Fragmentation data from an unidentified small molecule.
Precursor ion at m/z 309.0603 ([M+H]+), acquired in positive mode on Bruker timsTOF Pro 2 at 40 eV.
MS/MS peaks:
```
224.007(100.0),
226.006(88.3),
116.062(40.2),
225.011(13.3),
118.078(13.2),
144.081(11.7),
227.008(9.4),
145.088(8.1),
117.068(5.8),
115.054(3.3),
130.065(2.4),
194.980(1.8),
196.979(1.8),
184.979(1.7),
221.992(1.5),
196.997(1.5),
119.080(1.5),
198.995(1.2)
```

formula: C14H17BrN2O
smiles: C(C(=O)NC1CC1)N1CCc2c(Br)cccc2C1
